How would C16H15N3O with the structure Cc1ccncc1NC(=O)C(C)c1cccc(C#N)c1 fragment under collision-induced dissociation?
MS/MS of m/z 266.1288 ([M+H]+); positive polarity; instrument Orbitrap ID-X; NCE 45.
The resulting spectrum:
# >30%
109.076 [C6H9N2+]
# 5-30%
108.068 [C6H8N2+]	110.060	130.065 [C9H8N+]	135.055 [C7H7N2O+]	266.129 [C16H16N3O+]
# <5%
82.065	103.054 [C8H7+]
